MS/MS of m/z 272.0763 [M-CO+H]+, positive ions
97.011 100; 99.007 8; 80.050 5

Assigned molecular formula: C13H17NO3S2. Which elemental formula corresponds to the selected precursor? C12H18NO2S2+. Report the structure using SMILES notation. c1csc(CC(=O)N(C2CC2)C2CCS(=O)(=O)C2)c1. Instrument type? Bruker timsTOF Pro 2. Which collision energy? 40 eV. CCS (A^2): 154.2.
